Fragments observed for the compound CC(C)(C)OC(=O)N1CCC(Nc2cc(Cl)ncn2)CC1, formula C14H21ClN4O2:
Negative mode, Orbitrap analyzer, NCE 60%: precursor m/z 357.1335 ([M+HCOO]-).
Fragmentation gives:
44.998 (12), 128.001 (6), 211.074 (100)
